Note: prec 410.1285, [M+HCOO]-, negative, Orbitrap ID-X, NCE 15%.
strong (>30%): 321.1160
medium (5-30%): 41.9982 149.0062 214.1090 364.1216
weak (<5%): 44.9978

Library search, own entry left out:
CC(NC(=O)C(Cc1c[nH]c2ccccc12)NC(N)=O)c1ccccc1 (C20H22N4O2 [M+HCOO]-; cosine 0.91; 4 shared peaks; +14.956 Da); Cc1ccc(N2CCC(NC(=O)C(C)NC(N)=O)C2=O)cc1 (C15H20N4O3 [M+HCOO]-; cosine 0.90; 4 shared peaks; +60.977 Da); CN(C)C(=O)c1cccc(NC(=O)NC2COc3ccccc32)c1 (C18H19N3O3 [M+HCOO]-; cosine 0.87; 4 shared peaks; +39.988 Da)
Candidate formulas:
C16H17F2N5O3 (+1.0 ppm), C18H23NO5S (+1.7 ppm), C19H19N5OS (-2.0 ppm), C16H25F2NO2S2 (+2.2 ppm); 39 CHNOPSFCl formulas within 5 ppm
Which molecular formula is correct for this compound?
C19H19N5OS
Which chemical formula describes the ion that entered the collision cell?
C20H20N5O3S-
Are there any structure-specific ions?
41.9982 = cyanate
Q: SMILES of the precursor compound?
CCc1c(C#N)c(SC(C(N)=O)c2ccccc2)nc(N(C)C)c1C#N
